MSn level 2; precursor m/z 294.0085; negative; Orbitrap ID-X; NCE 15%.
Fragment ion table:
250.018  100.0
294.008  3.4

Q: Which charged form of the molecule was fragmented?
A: [M-H]-
Q: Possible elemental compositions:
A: C7H4F3N5O5 (-2.3 ppm), C8H5F4N5OS (+2.3 ppm), C14H11Cl2NO2 (-3.1 ppm), C15H6ClN3O2 (+3.1 ppm); 28 CHNOPSFCl formulas within 5 ppm
Q: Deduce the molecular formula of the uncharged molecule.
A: C14H11Cl2NO2
Q: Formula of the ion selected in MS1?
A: C14H10Cl2NO2-
Q: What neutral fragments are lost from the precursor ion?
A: CO2 (carbon dioxide) to 250.018
Q: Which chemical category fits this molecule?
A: Halobenzenes
Q: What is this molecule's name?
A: diclofenac
Q: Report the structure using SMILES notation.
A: c1ccc(Cl)c(Nc2ccccc2CC(=O)O)c1Cl
